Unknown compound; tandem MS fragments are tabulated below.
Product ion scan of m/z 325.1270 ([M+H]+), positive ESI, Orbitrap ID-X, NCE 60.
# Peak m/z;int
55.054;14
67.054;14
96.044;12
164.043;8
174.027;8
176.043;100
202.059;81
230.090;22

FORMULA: C15H15F3N4O
SMILES: FC(F)(F)c1ccnc(N2CCC(COc3ccccn3)C2)n1
